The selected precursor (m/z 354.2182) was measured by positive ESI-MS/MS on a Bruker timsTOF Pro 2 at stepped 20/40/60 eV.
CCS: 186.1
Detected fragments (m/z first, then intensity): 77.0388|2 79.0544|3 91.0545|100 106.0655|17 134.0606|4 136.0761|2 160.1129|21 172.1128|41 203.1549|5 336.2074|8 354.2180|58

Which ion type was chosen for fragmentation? [M+H]+. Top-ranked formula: C21H27N3O2. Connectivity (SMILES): Cc1ccc(C(=O)N(C)CC2(O)CCN(Cc3ccccc3)C2)nc1C. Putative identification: N-[(1-benzyl-3-hydroxypyrrolidin-3-yl)methyl]-N,5,6-trimethylpyridine-2-carboxamide.
